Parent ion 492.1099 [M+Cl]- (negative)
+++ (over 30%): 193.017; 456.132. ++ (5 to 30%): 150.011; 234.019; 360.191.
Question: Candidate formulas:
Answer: C23H24ClN3O5 (+0.1 ppm), C23H20N7O2P (-2.4 ppm), C17H24F5N5S2 (+2.6 ppm); 133 CHNOPSFCl formulas within 5 ppm
Question: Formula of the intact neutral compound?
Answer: C23H24ClN3O5
Question: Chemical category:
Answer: Organoheterocyclic compounds > Indoles and derivatives > Indolecarboxylic acids and derivatives
Question: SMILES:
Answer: O=C(NC(Cc1ccccc1)C(O)C(=O)N1CC(O)C(O)C1)c1cc2cc(Cl)ccc2[nH]1
Question: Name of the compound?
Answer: Ingliforib
Question: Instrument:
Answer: Orbitrap ID-X
Question: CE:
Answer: merged NCE 15/20/60
